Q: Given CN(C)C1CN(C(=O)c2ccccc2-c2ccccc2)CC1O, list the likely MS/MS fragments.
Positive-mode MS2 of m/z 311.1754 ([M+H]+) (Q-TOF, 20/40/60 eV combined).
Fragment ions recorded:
127.055 <2> 151.055 <6>[C12H7+]
152.063 <43>[C12H8+] 153.070 <45>[C12H9+]
181.066 <100>[C13H9O+] 311.176 <18>[C19H23N2O2+]
Ion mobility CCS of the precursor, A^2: 167.3
